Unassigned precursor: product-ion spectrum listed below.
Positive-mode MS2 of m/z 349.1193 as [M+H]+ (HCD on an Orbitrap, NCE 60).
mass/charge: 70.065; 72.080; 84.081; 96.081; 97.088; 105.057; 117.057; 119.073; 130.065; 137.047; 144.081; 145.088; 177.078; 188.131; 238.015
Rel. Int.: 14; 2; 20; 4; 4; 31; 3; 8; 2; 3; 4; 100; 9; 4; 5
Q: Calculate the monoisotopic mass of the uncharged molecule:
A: 348.1119
Q: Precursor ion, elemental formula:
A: C15H20F3N2O2S+
Q: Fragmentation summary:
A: 238.015 C8H7F3NO2S+; 188.131 C12H16N2+; 145.088 C10H11N+; 119.073 C8H9N+; 105.057 C7H7N+; 96.081 C6H10N+; 84.081 C5H10N+; 70.065 C4H8N+
Q: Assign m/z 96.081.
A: C6H10N+
Q: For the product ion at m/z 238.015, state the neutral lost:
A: C7H13N
Q: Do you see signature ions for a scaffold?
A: 70.065 = pyrrolinium (proline/pyrrolidine immonium)
Q: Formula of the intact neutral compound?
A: C15H19F3N2O2S
Q: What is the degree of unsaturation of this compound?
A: 6
Q: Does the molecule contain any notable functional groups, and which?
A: tertiary amine; aniline nitrogen; benzene ring; pyrrolidine; trifluoromethyl
Q: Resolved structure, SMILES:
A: O=S(=O)(c1ccc(N2CCC(N3CCCC3)C2)cc1)C(F)(F)F
